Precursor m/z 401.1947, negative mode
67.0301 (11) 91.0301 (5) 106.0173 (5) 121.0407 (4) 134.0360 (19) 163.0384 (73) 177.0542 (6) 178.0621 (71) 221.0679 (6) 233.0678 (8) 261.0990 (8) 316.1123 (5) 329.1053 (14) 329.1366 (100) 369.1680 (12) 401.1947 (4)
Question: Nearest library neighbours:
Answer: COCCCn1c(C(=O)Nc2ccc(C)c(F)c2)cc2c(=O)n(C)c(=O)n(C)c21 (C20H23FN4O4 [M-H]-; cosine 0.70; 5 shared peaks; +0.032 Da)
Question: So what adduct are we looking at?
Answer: [M-H]-
Question: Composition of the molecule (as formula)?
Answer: C19H26N6O4
Question: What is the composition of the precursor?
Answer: C19H25N6O4-
Question: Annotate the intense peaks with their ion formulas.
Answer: 369.1680 C18H21N6O3-, 329.1366 C15H17N6O3-, 178.0621 C8H8N3O2-
Question: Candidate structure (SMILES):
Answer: COCCCn1c(C(=O)NCCCn2ccnc2)cc2c(=O)n(C)c(=O)n(C)c21
Question: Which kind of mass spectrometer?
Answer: Orbitrap ID-X, MSn scans merged into one pseudo-MS2
Question: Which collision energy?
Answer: NCE 20/30/40/60 merged
